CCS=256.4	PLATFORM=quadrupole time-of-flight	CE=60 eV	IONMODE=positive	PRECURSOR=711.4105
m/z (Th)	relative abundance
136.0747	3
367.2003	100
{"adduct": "[2M+Na]+", "formula": "C20H28N2O3", "fragments": "367.2003 C20H28N2NaO3+; 136.0747 C8H10NO+", "smiles": "O=C(NC1C=CC(CO)C1)NC(CC1CCOCC1)c1ccccc1", "name": "3-[(1S,4R)-4-(hydroxymethyl)cyclopent-2-en-1-yl]-1-[2-(oxan-4-yl)-1-phenylethyl]urea"}
